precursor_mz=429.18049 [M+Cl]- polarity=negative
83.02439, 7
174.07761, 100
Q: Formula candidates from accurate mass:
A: C26H28F2O (+0.7 ppm), C21H26N6O2 (-1.6 ppm), C20H30N2O6 (+1.8 ppm), C19H25F3N6 (+4.6 ppm); 36 CHNOPSFCl formulas within 5 ppm
Q: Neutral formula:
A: C21H26N6O2
Q: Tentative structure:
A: CCCCOc1ccc(C(=O)NCCNc2cc(-n3ccnc3C)ncn2)cc1
Q: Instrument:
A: Orbitrap ID-X
Q: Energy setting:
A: 60% (normalized)
